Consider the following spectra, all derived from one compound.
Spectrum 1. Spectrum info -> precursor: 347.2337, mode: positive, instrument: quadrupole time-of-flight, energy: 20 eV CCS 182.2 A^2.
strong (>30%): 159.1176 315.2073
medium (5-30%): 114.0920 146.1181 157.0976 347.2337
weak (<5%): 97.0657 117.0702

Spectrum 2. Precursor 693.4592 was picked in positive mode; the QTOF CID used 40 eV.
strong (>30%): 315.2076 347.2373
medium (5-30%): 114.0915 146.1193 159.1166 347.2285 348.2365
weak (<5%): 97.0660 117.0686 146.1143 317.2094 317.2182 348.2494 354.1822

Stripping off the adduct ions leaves 346.2264 from 347.2337 as [M+H]+; 346.2260 from 693.4592 as [2M+H]+.
Empirical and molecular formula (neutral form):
C20H30N2O3
Note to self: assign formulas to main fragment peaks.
from the [2M+H]+ precursor, 315.2076 C19H27N2O2+, 159.1166 C12H15+, 146.1193 C7H16NO2+, 114.0915 C6H12NO+
Suggested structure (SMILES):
COC1(CNC(=O)NC2c3ccccc3CCC2(C)C)CCOCC1
